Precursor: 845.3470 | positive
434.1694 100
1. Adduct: [2M+Na]+
2. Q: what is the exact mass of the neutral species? 411.1794
3. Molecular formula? C22H25N3O5
4. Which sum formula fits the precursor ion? C44H50N6NaO10+
5. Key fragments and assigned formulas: 434.1694 C22H25N3NaO5+
6. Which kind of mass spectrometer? Bruker timsTOF Pro 2
7. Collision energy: 20 eV
8. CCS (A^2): 278.9
